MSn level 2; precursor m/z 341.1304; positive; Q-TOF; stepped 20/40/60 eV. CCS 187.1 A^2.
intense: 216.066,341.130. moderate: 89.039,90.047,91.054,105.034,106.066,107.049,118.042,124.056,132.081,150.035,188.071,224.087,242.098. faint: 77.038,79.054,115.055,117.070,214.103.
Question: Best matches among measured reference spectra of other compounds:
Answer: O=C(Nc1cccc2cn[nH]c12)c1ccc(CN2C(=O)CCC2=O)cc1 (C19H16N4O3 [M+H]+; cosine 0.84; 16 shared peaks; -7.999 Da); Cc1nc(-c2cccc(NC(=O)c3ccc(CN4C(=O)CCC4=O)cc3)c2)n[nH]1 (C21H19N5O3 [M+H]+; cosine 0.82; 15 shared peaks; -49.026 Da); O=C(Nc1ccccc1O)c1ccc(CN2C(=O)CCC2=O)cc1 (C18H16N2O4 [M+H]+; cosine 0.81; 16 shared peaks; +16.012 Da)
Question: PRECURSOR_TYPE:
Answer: [M+H]+
Question: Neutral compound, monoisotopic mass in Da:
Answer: 340.1223
Question: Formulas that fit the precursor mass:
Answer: C19H17FN2O3 (+2.4 ppm), C16H24ClF3S (-2.4 ppm), C27H16 (-6.1 ppm), C14H26ClO5P (+7.3 ppm), C17H16F4N2O (+9.5 ppm); 71 CHNOPSFCl formulas within 10 ppm
Question: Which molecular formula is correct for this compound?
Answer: C19H17FN2O3
Question: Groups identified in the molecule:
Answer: amide, imide, benzene ring, aryl fluoride
Question: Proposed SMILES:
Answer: Cc1cc(F)ccc1NC(=O)c1ccc(CN2C(=O)CCC2=O)cc1
